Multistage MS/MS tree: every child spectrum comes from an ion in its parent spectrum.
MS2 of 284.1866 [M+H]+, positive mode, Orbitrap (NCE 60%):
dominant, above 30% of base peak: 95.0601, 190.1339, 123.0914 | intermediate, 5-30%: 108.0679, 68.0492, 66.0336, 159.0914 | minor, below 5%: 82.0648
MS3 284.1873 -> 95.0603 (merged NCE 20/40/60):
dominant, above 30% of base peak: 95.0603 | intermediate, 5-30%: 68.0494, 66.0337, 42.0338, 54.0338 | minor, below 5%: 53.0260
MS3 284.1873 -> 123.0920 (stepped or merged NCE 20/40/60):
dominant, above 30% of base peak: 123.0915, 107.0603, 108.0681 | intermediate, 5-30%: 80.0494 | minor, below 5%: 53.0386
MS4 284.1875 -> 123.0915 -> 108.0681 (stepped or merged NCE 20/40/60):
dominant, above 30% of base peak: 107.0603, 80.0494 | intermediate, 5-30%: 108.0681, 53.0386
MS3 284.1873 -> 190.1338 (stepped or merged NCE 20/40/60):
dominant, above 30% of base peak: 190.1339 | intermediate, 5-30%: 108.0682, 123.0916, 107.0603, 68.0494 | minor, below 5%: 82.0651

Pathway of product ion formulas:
C16H22N5+ -(C11H15N3)-> C5H7N2+
C16H22N5+ -(C5H6N2)-> C11H16N3+
Empirical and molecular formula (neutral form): C16H21N5. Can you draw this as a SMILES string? Cc1[nH]ncc1CN(C)c1nc(C2CC2)nc2c1CCC2.
